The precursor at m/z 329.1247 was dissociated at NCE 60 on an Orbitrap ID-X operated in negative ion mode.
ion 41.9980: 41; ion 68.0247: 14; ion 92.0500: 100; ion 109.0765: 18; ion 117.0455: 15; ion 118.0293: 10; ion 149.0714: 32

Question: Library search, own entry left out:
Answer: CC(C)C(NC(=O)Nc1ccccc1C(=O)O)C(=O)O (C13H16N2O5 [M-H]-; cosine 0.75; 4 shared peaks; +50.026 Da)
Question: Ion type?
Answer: [M-H]-
Question: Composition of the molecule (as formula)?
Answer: C16H18N4O4
Question: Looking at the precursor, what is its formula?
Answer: C16H17N4O4-
Question: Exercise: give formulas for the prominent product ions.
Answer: 149.0714 C8H9N2O-; 92.0500 C6H6N-; 41.9980 CNO-
Question: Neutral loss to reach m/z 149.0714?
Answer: C8H8N2O3
Question: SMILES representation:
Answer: Cc1nn(C)c(C)c1C(=O)Nc1ccc(C(=O)NCC(=O)O)cc1
